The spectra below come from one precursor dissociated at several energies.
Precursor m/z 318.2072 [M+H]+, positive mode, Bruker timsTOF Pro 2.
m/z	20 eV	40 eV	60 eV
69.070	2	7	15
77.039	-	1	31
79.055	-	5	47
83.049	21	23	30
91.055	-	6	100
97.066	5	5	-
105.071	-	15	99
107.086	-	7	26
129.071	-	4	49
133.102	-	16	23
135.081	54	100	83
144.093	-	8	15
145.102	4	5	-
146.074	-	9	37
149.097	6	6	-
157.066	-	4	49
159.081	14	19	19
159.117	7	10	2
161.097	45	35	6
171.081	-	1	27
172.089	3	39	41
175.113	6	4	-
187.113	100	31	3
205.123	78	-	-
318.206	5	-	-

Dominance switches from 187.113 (C13H15O+) to 91.055 (C7H7+) across the collision energy range.
{"fragments": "205.123 C13H17O2+; 187.113 C13H15O+; 172.089 C12H12O+; 171.081 C12H11O+; 161.097 C11H13O+; 159.081 C11H11O+; 157.066 C11H9O+; 146.074 C10H10O+", "formula": "C19H27NO3", "smiles": "Cc1ccc(CNC(=O)C2CCCC2)c(OCC2CCOC2)c1"}
